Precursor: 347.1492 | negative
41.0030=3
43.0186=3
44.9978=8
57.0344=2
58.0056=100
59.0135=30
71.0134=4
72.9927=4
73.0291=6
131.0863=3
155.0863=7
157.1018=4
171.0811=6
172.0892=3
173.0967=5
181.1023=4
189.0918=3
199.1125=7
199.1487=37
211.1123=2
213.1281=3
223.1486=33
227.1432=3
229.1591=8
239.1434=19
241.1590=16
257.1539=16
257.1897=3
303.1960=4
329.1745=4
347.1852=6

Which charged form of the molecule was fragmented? [M-H]-
Write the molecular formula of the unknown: C19H24O6
Fingerprint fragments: 59.0135 = acetate or sugar cross-ring ion
Rings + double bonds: 8
Ontology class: Lipids and lipid-like molecules > Prenol lipids > Diterpenoids
What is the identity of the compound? Gibberellin A54
What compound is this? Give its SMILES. C1C(O)C2(C)C(=O)OC3(C1O)C1CCC4CC1(CC4=C)C(C(=O)O)C23
Instrument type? Orbitrap ID-X
Which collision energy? 60% (normalized)
